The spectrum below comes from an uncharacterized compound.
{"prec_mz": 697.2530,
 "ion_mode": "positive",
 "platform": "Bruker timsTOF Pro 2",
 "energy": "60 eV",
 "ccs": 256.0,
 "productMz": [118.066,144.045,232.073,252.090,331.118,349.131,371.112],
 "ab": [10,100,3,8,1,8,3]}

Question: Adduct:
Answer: [2M+H]+
Question: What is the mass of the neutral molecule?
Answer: 348.1222
Question: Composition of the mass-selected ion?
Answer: C38H33N8O6+
Question: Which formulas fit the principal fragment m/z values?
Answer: 349.131 C19H17N4O3+; 232.073 C11H10N3O3+; 144.045 C9H6NO+; 118.066 C8H8N+
Question: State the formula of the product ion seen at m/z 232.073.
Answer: C11H10N3O3+
Question: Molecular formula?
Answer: C19H16N4O3
Question: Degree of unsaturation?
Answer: 14
Question: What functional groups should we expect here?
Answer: amide; benzene ring; indole
Question: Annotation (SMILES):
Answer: Cc1nnc(COc2ccc(NC(=O)c3ccc4cc[nH]c4c3)cc2)o1
